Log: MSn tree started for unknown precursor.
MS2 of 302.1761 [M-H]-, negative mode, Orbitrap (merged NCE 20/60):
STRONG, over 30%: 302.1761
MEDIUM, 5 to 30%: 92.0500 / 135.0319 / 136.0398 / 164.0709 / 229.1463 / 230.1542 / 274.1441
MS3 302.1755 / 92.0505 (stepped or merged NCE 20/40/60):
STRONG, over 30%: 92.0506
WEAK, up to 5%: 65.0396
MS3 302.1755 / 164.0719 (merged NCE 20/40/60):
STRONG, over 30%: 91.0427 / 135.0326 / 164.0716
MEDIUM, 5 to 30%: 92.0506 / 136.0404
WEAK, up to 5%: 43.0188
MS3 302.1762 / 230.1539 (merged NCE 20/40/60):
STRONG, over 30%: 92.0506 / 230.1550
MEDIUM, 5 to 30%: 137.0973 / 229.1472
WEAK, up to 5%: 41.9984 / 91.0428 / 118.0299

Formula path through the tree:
C18H24NO3-, minus C12H18O3 gives C6H6N-
C18H24NO3-, minus C9H14O gives C9H10NO2-
C18H24NO3-, minus C3H4O2 gives C15H20NO-
{"formula": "C18H25NO3", "smiles": "CCOC(=O)c1ccc(NC(=O)CCC2CCCCC2)cc1"}
